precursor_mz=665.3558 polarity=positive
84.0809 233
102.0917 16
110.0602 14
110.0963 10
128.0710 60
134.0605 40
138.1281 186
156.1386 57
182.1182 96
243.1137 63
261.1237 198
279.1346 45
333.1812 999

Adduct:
[2M+H]+
Top-ranked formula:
C18H24N2O4
Functional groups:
carboxylic acid; urea; benzene ring; piperidine
Best-matching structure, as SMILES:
O=C(O)c1cccc(CNC(=O)N2CCC(OC3CCC3)CC2)c1
MS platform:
Bruker timsTOF Pro 2
Energy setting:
stepped 20/40/60 eV
CCS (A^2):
263.6
